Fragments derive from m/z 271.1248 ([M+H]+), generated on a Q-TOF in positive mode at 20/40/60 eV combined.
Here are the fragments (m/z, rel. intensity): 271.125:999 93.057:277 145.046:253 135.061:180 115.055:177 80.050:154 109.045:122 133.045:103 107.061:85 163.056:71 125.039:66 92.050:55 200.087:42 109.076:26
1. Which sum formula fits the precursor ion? C16H16FN2O+
2. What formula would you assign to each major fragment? 145.046 C10H6F+; 135.061 C9H8F+; 93.057 C6H7N+
3. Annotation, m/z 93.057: C6H7N+
4. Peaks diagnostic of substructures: 109.045 = fluorobenzyl
5. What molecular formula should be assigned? C16H15FN2O
6. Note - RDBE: 10
7. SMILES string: O=C(NCc1ccncc1)C1CC1c1ccccc1F
